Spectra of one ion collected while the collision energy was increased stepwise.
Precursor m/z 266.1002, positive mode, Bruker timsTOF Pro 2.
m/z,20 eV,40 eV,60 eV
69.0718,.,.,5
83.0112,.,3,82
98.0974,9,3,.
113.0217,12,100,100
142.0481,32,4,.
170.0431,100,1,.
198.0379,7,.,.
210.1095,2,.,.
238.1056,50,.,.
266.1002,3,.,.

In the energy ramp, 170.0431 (C5H7F3NO2+) starts as the base peak and 113.0217 (C3H4F3O+) ends as it.
The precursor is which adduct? [M+H-NH3]+
Determine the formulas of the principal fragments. 238.1056 C10H15F3NO2+, 170.0431 C5H7F3NO2+, 142.0481 C4H7F3NO+, 113.0217 C3H4F3O+, 83.0112 C2H2F3+
Deduce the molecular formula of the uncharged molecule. C11H17F3N2O3
Top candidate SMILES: NC(=O)CN(C(=O)COCC(F)(F)F)C1CCCC1
Title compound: N-(carbamoylmethyl)-N-cyclopentyl-2-(2,2,2-trifluoroethoxy)acetamide
